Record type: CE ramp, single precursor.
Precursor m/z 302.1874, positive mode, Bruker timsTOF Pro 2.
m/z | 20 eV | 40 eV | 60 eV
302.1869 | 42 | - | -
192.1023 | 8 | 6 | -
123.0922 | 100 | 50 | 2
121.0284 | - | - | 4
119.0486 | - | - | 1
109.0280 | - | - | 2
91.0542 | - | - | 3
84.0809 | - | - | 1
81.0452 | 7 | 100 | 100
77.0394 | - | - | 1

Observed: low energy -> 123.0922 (C7H11N2+) base peak; high energy -> 81.0452 (C4H5N2+) base peak.
Which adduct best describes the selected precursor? [M+H]+
What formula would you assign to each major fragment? 123.0922 C7H11N2+; 81.0452 C4H5N2+
State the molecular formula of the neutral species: C17H23N3O2
SMILES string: CC(C)n1ccnc1CN(C)CC1COc2ccccc2O1
